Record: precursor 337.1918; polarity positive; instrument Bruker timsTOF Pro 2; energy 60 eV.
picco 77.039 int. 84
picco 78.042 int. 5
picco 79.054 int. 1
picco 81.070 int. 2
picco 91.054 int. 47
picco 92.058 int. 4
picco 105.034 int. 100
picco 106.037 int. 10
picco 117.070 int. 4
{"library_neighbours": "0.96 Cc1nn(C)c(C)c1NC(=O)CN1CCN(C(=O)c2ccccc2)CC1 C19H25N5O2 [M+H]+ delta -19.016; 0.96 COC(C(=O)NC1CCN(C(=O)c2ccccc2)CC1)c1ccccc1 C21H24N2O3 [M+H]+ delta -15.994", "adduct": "[M+H]+", "formula": "C21H24N2O2", "diagnostic_ions": "105.034 = benzoyl; 91.054 = benzyl/tropylium; 77.039 = phenyl", "smiles": "O=C(CNC(=O)c1ccccc1)NC1CCC(c2ccccc2)CC1"}
